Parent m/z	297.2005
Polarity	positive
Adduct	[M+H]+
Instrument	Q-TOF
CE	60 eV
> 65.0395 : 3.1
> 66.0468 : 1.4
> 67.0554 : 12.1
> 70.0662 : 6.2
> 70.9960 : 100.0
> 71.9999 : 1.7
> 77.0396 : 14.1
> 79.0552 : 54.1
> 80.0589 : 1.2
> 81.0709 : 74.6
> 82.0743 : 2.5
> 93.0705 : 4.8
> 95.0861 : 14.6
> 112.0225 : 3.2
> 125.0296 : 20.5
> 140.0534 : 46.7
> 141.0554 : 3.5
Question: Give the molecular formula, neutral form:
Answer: C16H28N2OS
Question: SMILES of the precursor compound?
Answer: CCCc1nc(CNC(CCO)C2CCCCC2)cs1
Question: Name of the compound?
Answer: 3-cyclohexyl-3-{[(2-propyl-1,3-thiazol-4-yl)methyl]amino}propan-1-ol
